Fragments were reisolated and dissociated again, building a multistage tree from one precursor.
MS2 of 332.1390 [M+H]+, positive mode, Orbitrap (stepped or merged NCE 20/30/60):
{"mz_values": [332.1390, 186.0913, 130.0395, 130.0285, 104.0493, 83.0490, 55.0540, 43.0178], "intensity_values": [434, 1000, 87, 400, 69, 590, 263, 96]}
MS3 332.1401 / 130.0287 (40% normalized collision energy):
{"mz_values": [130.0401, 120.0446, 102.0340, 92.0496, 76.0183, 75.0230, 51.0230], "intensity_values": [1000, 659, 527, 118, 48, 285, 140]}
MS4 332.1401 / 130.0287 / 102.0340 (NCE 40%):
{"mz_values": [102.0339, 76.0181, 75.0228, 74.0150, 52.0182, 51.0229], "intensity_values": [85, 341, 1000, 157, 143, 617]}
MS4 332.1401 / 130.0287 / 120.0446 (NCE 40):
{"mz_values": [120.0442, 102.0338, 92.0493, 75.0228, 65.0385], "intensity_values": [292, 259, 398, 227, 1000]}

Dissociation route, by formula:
C20H18N3O2+, minus C12H14N2O gives C8H4NO+, minus CO gives C7H4N+
Candidate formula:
C20H17N3O2
Which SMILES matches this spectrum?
Cc1oc(-c2ccccc2)nc1CCNC(=O)c1cccc(C#N)c1
